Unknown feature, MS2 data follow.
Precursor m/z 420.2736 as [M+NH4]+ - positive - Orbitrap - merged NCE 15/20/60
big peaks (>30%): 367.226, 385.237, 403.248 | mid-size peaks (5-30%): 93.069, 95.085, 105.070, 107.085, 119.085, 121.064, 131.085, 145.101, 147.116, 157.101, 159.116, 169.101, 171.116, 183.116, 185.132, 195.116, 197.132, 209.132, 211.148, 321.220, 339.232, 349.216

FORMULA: C24H34O5
SMILES: CC(CCC(=O)O)C1CCC2C3C(=O)CC4CC(=O)CCC4(C)C3CC(=O)C12C
NAME: dehydrocholic acid
